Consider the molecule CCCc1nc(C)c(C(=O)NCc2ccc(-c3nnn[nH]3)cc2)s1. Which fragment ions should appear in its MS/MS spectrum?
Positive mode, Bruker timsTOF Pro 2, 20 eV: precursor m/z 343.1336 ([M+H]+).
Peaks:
131.0609: 62 | 142.0689: 63 | 168.0483: 44 | 185.0748: 145 | 197.0727: 29 | 230.0517: 33 | 271.0778: 89 | 299.1091: 84 | 315.1282: 999 | 343.1344: 42
